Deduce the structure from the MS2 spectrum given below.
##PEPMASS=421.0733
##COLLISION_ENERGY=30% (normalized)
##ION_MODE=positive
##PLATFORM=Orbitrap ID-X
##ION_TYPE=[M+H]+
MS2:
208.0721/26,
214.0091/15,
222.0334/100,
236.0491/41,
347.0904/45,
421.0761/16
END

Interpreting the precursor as [M+H]+ gives M = 421.0733 - 1.0073, i.e. 420.0660 Da.
Of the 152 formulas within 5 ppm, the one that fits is C18H17ClN4O4S (+0.3 ppm, RDBE 12).
How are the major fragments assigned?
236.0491 C10H10N3O2S+, loss of C8H8ClNO2
222.0334 C9H8N3O2S+, loss of C9H10ClNO2
214.0091 C9H9ClNOS+, loss of C9H9N3O3
Hence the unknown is COc1ccc(Cl)cc1NC(=O)CSc1ccnc2c1c(=O)n(C)c(=O)n2C, corresponding to C18H17ClN4O4S.
